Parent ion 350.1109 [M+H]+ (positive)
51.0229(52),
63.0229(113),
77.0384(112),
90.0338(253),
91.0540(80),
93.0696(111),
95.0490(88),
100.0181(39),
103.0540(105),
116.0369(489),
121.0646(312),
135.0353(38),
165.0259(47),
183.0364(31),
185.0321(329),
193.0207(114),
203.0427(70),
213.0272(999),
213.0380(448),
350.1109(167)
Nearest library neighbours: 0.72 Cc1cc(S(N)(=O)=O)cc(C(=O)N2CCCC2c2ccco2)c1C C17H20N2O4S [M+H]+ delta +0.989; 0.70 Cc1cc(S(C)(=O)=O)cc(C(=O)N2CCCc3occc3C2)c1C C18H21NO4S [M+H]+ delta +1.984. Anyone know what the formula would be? C17H14F3N3O2. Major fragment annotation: 213.0272 C9H4F3N2O+; 193.0207 C9H3F2N2O+; 185.0321 C8H4F3N2+; 121.0646 C8H9O+; 116.0369 C7H4N2+; 93.0696 C7H9+; 77.0384 C6H5+; 63.0229 C5H3+. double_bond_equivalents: 11. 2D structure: O=C(NCCc1ccc(O)cc1)c1ccc2nc(C(F)(F)F)[nH]c2c1. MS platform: Orbitrap ID-X, MSn scans merged into one pseudo-MS2. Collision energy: stepped or merged NCE 20/30/40/60.
